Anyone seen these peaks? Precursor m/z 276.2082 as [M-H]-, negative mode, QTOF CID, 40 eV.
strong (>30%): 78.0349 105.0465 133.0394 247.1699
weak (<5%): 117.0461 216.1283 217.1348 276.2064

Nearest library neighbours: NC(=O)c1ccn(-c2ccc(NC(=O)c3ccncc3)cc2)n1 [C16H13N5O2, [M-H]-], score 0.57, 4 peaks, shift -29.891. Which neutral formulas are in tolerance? C16H27N3O (+0.2 ppm), C14H32NO2P (-5.7 ppm), C9H24FN9 (+5.8 ppm); 5 CHNOPSFCl formulas within 10 ppm. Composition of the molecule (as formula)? C16H27N3O. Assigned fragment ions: 247.1699 C14H21N3O-, 216.1283 C13H16N2O-, 133.0394 C7H5N2O-, 105.0465 C6H5N2-, 78.0349 C5H4N-. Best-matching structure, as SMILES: CCC(NC(=O)C(CC(C)(C)C)NC)c1ccncc1.
